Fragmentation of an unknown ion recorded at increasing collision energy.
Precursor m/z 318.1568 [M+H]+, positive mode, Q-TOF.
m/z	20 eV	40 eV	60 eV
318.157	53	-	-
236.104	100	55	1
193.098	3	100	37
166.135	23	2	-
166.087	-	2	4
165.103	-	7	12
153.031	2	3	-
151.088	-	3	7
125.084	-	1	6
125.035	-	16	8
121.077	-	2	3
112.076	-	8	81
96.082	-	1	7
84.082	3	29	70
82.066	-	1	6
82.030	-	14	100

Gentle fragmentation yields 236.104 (C11H14N3O3+) as the main ion, while stronger fragmentation makes 82.030 (C4H4NO+) the main ion.
{"fragments": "236.104 C11H14N3O3+, 166.135 C9H16N3+, 125.035 C5H5N2O2+, 112.076 C6H10NO+, 84.082 C5H10N+, 82.030 C4H4NO+", "formula": "C15H19N5O3", "smiles": "C(=O)(Cn1ccc(=O)[nH]c1=O)N1CCCC1Cn1cc(C)cn1"}
